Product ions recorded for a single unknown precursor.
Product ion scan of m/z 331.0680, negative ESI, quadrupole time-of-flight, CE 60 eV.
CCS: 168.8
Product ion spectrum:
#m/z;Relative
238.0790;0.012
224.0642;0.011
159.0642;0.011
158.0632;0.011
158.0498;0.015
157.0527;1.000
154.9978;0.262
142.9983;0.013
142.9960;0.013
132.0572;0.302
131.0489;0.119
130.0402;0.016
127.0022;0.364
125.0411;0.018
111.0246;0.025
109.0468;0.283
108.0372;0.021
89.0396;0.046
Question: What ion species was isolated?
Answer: [M-H]-
Question: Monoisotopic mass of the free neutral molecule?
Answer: 332.0743
Question: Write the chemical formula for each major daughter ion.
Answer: 154.9978 C7H4FOS-, 127.0022 C6H4FS-, 109.0468 C7H6F-
Question: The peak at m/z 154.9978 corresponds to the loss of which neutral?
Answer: C8H8N4O
Question: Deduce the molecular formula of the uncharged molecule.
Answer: C15H13FN4O2S
Question: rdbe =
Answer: 11
Question: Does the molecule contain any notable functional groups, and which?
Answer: aniline nitrogen; sulfonamide; benzene ring; pyridine; pyrazole; aryl fluoride
Question: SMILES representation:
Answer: Cc1cc(F)ccc1S(=O)(=O)Nc1cnccc1-n1cccn1
